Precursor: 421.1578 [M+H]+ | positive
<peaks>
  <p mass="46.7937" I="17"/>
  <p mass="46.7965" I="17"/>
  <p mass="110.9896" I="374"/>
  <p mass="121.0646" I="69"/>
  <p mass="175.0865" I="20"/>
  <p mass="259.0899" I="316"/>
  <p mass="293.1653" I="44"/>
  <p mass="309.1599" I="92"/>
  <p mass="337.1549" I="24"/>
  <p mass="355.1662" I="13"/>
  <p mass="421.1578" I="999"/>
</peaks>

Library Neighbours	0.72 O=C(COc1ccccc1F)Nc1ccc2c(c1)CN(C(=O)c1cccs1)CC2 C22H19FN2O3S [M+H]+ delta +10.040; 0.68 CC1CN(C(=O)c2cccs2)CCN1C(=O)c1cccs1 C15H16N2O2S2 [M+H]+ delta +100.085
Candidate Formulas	C14H22F2N8O3S (+0.4 ppm), C24H24N2O3S (-0.6 ppm), C13H29N2O11P (-0.9 ppm), C21H31ClF2S2 (-4.4 ppm); 93 CHNOPSFCl formulas within 5 ppm
Formula	C24H24N2O3S
Fragments	309.1599 C19H21N2O2+, 259.0899 C14H15N2OS+, 110.9896 C5H3OS+
Diagnostic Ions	121.0646 = methoxybenzyl
Smiles	COc1ccc(CCC(=O)Nc2ccc3c(c2)CN(C(=O)c2cccs2)CC3)cc1
Instrument	Orbitrap ID-X
Collision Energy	NCE 20
